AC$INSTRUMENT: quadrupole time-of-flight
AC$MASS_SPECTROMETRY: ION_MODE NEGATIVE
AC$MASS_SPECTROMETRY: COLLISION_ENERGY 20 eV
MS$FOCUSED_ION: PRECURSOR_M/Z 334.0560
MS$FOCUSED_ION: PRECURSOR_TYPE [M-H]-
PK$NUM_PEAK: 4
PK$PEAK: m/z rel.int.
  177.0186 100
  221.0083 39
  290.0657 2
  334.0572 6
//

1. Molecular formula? C16H14FNO4S
2. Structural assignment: O=C(O)C1COCCN1C(=O)c1ccc(-c2ccc(F)cc2)s1
3. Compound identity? 4-[5-(4-fluorophenyl)thiophene-2-carbonyl]morpholine-3-carboxylic acid
